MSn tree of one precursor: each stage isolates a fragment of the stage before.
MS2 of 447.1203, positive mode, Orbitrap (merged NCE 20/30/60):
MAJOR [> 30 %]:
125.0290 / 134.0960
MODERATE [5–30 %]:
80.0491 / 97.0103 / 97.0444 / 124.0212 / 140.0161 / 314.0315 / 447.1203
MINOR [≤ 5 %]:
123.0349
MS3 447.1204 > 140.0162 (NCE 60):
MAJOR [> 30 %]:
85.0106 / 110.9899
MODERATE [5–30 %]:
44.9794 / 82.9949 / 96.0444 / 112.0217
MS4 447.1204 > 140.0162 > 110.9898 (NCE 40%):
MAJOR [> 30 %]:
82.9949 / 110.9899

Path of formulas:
C22H24FN2O3S2+ -(C16H18FNO2S)-> C6H6NOS+ -(CH3N)-> C5H3OS+
Anyone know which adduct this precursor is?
[M+H]+
What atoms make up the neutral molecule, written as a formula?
C22H23FN2O3S2
SMILES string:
C(CNS(=O)(=O)c1cc(F)ccc1OC)(c1cccs1)N1CCc2ccccc2C1
